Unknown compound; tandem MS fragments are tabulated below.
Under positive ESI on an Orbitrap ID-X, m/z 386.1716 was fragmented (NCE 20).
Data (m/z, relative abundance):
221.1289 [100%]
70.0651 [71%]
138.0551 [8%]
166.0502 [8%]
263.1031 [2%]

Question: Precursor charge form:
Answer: [M+H]+
Question: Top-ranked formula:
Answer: C20H23N3O5
Question: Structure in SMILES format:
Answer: C(=O)(Nc1ccc(OC)cc1)C1CCCN1C(=O)C(C)NC(=O)c1ccco1
